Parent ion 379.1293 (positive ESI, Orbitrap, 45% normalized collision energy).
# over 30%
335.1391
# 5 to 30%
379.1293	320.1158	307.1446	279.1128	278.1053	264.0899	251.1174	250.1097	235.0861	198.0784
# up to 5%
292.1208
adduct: [M+H]+
formula: C21H18N2O5
np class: Alkaloids > Tryptophan alkaloids
smiles: CCC1(O)C(=O)OCc2c1cc1n(c2=O)Cc2cc3c(OC)cccc3nc2-1
name: 9-Methoxycamptothecin
reported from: Nothapodytes nimmoniana, Ophiorrhiza pumila, Mappia foetida and 2 more
